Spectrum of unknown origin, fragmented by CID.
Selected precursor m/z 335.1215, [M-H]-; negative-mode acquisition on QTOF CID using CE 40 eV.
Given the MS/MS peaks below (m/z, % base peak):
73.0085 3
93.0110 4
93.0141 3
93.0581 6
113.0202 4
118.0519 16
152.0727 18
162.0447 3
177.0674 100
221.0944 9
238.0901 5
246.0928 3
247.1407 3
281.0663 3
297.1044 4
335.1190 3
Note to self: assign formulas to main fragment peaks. 221.0944 C11H13N2O3-, 177.0674 C9H9N2O2-, 93.0581 C6H7N-
From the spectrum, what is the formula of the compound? C17H18F2N2O3
Deduced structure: O=C(NC(C)c1ccc(F)cc1F)c1[nH]c(C)c(C(=O)OC)c1C
